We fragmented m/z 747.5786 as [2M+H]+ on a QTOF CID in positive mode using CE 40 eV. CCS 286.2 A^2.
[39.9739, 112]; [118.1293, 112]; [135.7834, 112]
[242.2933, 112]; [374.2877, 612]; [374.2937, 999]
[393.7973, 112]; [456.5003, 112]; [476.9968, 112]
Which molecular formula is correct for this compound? C21H35N5O
Which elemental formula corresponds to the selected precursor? C42H71N10O2+
Can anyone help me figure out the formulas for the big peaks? 374.2937 C21H36N5O+
